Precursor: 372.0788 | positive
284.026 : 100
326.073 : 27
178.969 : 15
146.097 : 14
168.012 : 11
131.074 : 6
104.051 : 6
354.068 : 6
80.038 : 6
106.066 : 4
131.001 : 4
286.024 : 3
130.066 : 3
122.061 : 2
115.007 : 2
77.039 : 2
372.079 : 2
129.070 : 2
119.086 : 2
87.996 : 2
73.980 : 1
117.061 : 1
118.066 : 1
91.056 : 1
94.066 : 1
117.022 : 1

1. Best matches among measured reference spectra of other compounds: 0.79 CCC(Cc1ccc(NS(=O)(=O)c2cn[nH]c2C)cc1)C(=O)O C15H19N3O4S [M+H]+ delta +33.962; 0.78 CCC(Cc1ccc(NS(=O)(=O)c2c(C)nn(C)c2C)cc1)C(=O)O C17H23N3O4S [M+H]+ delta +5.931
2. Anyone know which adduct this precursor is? [M+H]+
3. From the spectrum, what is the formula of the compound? C15H18ClN3O4S
4. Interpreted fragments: 354.068 C15H17ClN3O3S+; 326.073 C14H17ClN3O2S+; 284.026 C11H11ClN3O2S+; 178.969 C4H4ClN2O2S+; 168.012 C7H6NO2S+; 146.097 C10H12N+; 131.074 C9H9N+; 104.051 C7H6N+
5. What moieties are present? carboxylic acid, aniline nitrogen, sulfonamide, benzene ring, pyrazole, aryl chloride
6. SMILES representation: CCC(Cc1ccc(NS(=O)(=O)c2c(Cl)cnn2C)cc1)C(=O)O
7. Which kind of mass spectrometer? Bruker timsTOF Pro 2
8. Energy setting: 20/40/60 eV combined
9. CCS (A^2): 171.9
